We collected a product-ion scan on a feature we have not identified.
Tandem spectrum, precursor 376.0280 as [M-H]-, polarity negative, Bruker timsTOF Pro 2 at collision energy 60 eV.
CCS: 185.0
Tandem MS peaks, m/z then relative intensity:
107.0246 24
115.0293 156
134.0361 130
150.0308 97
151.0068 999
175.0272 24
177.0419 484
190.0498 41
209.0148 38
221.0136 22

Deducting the [M-H]- adduct from the precursor gives 376.0280 + 1.0073 = 377.0353 Da.
Elemental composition C15H12ClN5O3S (+0.9 ppm, RDBE 12), picked from 165 formulas within 10 ppm.
Fragment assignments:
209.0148 C7H5N4O2S-, loss of C8H6ClNO
177.0419 C7H5N4O2-, loss of C8H6ClNOS
Identified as Cc1nc2c(=O)[nH]c(SCC(=O)Nc3cccc(Cl)c3)nc2nc1O (molecular formula C15H12ClN5O3S).
